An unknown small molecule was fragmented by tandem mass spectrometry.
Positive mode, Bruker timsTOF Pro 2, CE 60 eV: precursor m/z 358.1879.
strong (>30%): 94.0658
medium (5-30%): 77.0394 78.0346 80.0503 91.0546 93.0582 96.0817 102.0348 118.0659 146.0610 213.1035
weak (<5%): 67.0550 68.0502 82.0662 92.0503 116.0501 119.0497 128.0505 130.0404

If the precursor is [M+H]+, then M = 358.1879 - 1.0073 = 357.1806 Da.
Note: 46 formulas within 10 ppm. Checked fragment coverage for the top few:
C18H23N5O3 +1.5 ppm, 100%
C12H24N9O2P +4.4 ppm, 100%
C16H20FN9 -5.4 ppm, 100%
C18H23F4N3 -6.1 ppm, 100%
The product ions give C18H23N5O3 and C16H20FN9 the same support; formula: C18H23N5O3 (+1.5 ppm, RDBE 10).
Which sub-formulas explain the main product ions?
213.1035 C13H13N2O+, loss of C5H11N3O2
118.0659 C8H8N+, loss of C10H16N4O3
102.0348 C7H4N+, loss of C11H20N4O3
96.0817 C6H10N+, loss of C12H14N4O3
94.0658 C6H8N+, loss of C12H16N4O3
93.0582 C6H7N+, loss of C12H17N4O3
91.0546 C7H7+, loss of C11H17N5O3
80.0503 C5H6N+, loss of C13H18N4O3
78.0346 C5H4N+, loss of C13H20N4O3
Matched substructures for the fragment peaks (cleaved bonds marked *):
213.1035 *C1CC(*)N(CCOc2ccc(C#N)cc2)C1
102.0348 *c1ccc(C#N)cc1
It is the C18H23N5O3 compound drawn as CCn1c(C2CC(OC)CN2CCOc2ccc(C#N)cc2)n[nH]c1=O.
